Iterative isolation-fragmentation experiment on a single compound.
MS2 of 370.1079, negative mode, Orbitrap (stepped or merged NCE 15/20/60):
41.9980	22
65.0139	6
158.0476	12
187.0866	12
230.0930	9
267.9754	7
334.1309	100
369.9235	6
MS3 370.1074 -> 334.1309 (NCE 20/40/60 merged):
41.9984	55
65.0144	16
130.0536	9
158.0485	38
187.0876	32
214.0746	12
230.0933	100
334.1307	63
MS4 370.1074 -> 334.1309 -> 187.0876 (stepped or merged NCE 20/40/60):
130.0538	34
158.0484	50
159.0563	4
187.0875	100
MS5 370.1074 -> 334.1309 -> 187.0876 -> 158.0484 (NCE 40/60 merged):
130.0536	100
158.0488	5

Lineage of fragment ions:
C18H17ClN5O2- -(ClH)-> C18H16N5O2- -(C7H5N3O)-> C11H11N2O- -(C2H5)-> C9H6N2O-
{"adduct": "[M+Cl]-", "formula": "C18H17N5O2", "smiles": "CCOc1cccc(-c2cc(C(=O)NN=Cc3cccnc3)[nH]n2)c1"}
